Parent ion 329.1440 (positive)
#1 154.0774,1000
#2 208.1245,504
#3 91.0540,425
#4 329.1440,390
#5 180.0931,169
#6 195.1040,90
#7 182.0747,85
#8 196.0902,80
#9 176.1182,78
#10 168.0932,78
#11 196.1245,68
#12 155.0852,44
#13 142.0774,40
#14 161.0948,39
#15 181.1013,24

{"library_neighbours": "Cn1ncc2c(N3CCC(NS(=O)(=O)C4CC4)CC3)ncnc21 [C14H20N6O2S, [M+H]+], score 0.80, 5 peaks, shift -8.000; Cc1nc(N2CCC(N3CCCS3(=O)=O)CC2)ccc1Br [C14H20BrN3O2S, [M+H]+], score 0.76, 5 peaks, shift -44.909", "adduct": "[M+H]+", "neutral_mass": "328.1369", "candidate_formulas": "C13H23ClF2N2O3 (+0.6 ppm), C14H21FN4O2S (-0.6 ppm), C12H15F3N8 (-1.4 ppm), C16H22ClFN2O2 (+4.1 ppm), C15H22FN2O3P (+4.6 ppm); 24 CHNOPSFCl formulas within 5 ppm", "formula": "C14H21FN4O2S", "fragments": "208.1245 C11H15FN3+; 195.1040 C9H12FN4+; 180.0931 C9H11FN3+; 176.1182 C10H14N3+; 154.0774 C7H9FN3+", "groups": "sulfonamide; piperidine; pyrimidine; aryl fluoride", "smiles": "CCc1ncnc(N2CCC(NS(=O)(=O)C3CC3)CC2)c1F", "instrument": "Orbitrap ID-X", "collision_energy": "NCE 45%"}
